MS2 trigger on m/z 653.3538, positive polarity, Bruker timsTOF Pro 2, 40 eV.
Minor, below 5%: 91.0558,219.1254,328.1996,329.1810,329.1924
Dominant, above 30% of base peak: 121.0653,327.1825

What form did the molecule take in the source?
[2M+H]+
Q: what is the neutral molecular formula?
C18H22N4O2
Which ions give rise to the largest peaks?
327.1825 C18H23N4O2+, 219.1254 C11H15N4O+, 121.0653 C8H9O+
SMILES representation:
COc1ccccc1CN(C)C(=O)c1ccc(N2CCCC2)nn1
Putative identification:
N-[(2-methoxyphenyl)methyl]-N-methyl-6-(pyrrolidin-1-yl)pyridazine-3-carboxamide
